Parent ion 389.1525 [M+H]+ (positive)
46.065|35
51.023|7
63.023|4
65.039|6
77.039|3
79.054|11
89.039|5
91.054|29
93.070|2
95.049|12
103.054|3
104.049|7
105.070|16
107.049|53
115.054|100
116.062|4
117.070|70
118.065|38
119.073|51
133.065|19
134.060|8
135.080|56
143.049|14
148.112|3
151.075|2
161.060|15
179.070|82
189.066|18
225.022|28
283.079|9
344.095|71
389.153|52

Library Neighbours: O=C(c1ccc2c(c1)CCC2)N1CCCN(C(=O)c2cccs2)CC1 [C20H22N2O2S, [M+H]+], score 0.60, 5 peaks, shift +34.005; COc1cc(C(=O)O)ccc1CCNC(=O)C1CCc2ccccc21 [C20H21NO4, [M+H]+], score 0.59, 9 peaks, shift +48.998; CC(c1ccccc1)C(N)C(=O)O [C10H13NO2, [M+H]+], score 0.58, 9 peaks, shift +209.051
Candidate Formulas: C15H31Cl2N2O3P (+0.7 ppm), C20H24N2O4S (-1.2 ppm), C18H18F2N6O2 (-1.8 ppm), C13H30ClN4O3PS (-3.2 ppm); 64 CHNOPSFCl formulas within 5 ppm
Formula: C20H24N2O4S
Precursor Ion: C20H25N2O4S+
Fragments: 344.095 C18H18NO4S+; 135.080 C9H11O+; 119.073 C8H9N+; 118.065 C8H8N+; 117.070 C9H9+; 115.054 C9H7+; 107.049 C7H7O+; 46.065 C2H8N+
Diagnostic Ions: 91.054 = benzyl/tropylium
Smiles: CN(C)C(CNS(=O)(=O)c1cc(C(=O)O)cc2c1CCC2)c1ccccc1
Instrument: Orbitrap ID-X, MSn scans merged into one pseudo-MS2
Collision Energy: stepped or merged NCE 20/30/40/60
